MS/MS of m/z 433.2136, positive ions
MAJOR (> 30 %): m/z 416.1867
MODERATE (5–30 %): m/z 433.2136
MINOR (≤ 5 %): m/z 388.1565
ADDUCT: [M+H]+
FORMULA: C27H24N6
FRAGMENTS: 416.1867 C27H22N5+, 388.1565 C25H18N5+
SMILES: Nc1ncccc1-c1nc2ccc(-c3ccccc3)nc2n1-c1ccc(C2(N)CCC2)cc1
NAME: miransertib
INSTRUMENT: Orbitrap ID-X
COLLISION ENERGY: NCE 15
